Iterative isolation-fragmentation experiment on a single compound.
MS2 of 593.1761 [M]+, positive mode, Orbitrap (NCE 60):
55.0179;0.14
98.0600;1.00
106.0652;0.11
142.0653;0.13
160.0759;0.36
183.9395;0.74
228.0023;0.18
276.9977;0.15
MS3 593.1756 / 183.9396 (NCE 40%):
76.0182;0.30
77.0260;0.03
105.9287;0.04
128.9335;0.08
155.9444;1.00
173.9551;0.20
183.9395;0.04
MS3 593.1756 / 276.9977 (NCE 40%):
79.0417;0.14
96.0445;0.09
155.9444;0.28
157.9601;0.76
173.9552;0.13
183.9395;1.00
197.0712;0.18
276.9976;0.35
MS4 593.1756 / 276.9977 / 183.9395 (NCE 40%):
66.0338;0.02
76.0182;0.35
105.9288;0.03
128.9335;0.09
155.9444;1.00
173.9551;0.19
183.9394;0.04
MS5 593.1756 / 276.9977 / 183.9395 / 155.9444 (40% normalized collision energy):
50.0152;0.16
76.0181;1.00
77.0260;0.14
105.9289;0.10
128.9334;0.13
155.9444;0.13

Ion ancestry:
C30H34BrN4O4+, minus C24H31N3O3 gives C6H3BrNO+
C30H34BrN4O4+, minus C18H24N2O3 gives C12H10BrN2O+, minus C6H7N gives C6H3BrNO+, minus CO gives C5H3BrN+
- Empirical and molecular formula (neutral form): C30H34BrN4O4+
- Assigned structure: CCC[n+]1cc(Br)cc(C(=O)N(CCC(=O)NCCOC(=O)N2CCc3ccccc3C2)c2ccccc2)c1
